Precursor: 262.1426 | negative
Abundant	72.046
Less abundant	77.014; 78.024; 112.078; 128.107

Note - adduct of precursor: [M-H]-. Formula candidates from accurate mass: C11H17N7O (+1.6 ppm), C9H22N5O2P (-4.7 ppm), C10H21N3O5 (+6.7 ppm), C13H23F2NS (-7.8 ppm), C15H21NO3 (-8.6 ppm); 12 CHNOPSFCl formulas within 10 ppm. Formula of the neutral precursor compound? C11H17N7O. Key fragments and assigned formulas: 128.107 C7H14NO-, 112.078 C6H10NO-, 72.046 C3H6NO-. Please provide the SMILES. CC(Nc1ccc2nnnn2n1)C(=O)NC(C)(C)C. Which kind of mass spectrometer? Bruker timsTOF Pro 2. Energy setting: 40 eV. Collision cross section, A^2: 164.1.
